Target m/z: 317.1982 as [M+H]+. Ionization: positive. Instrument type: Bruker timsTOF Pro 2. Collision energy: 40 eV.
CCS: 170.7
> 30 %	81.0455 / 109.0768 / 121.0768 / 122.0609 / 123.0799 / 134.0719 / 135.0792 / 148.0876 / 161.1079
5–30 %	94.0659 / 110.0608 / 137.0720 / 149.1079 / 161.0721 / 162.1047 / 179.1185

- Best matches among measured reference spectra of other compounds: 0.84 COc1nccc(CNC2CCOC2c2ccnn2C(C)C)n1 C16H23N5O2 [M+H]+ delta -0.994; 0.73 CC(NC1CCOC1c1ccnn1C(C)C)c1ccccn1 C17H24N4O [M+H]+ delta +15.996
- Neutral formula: C17H24N4O2
- SMILES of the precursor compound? COc1cccc(CNC2CCOC2c2ccnn2C(C)C)n1
